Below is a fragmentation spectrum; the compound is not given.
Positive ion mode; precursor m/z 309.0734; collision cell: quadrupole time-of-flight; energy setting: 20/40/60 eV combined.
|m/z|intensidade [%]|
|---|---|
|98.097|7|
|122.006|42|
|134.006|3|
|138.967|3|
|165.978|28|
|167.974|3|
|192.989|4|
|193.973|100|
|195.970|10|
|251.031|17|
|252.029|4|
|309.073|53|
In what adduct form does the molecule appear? [M+H]+
Formula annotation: C14H16N2O2S2
Structure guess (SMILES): CC1CN(C(=O)c2csc(-c3ccsc3)n2)C(C)CO1
